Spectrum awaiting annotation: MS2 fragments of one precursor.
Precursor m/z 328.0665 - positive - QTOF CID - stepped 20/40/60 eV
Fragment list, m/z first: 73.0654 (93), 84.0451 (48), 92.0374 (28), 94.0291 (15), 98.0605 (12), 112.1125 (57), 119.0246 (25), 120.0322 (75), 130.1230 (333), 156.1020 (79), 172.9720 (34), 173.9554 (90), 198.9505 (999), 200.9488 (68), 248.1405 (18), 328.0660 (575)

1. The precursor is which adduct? [M+H]+
2. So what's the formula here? C13H18BrN3O2
3. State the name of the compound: N-(3-bromopyridin-4-yl)-2,2,6-trimethylmorpholine-4-carboxamide
4. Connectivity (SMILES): CC1CN(C(=O)Nc2ccncc2Br)CC(C)(C)O1
